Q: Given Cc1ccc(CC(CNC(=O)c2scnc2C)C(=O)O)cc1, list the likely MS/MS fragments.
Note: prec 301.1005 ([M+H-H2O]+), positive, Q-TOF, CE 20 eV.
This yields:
m/z;intensità;assegnazione
126.0014;8;C5H4NOS+
131.0831;11;
131.0867;33;C10H11+
143.0298;6;
143.0357;6;
159.0813;100;C11H11O+
213.0737;3;
272.0750;4;C15H14NO2S+
273.1022;5;
281.0506;5;
Collision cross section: 160.7
